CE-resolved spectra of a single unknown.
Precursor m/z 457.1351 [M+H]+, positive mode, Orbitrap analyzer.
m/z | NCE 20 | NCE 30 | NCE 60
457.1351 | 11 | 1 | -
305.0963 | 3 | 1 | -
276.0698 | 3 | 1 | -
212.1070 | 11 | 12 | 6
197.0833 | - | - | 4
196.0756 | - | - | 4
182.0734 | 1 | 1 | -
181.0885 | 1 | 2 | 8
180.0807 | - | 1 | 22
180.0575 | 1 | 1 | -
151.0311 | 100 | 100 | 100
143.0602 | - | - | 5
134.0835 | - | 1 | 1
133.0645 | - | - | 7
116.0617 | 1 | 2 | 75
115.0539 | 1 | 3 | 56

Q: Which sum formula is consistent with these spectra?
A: C24H25ClN2O3S
Q: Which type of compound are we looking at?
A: Benzene and substituted derivatives / Sulfanilides
Q: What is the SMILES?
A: COc1ccc(S(=O)(=O)Nc2ccccc2CN(C)CC=Cc2ccc(Cl)cc2)cc1
Q: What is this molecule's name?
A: kn-92
